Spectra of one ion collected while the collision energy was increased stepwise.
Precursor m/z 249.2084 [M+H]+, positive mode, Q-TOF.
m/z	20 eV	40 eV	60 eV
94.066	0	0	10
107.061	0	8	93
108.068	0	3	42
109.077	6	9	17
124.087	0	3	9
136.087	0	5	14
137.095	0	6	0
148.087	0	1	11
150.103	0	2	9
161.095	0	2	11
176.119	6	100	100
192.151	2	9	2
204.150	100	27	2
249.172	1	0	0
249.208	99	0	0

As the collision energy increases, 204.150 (C12H18N3+) gives way to 176.119 (C10H14N3+) as the dominant ion.
1. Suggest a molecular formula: C14H24N4
2. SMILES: Cc1cc(N2CCCC2CCN(C)C)nc(C)n1
